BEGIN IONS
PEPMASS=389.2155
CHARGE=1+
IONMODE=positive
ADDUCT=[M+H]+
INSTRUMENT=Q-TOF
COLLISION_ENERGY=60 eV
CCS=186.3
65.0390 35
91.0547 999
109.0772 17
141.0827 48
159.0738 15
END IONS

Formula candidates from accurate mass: C13H33N4O7P (-1.2 ppm), C21H26F2N4O (+1.9 ppm), C14H34FN4O3PS (+2.3 ppm); 69 CHNOPSFCl formulas within 10 ppm
Formula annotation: C21H26F2N4O
Which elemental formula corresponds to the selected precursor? C21H27F2N4O+
Characteristic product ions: 91.0547 = benzyl/tropylium
Which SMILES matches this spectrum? Cc1nn(C(F)F)c(C)c1CC(=O)N1CC2CN(Cc3ccccc3)CC2C1
Give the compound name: 1-{5-benzyl-octahydropyrrolo[3,4-c]pyrrol-2-yl}-2-[1-(difluoromethyl)-3,5-dimethyl-1H-pyrazol-4-yl]ethan-1-one
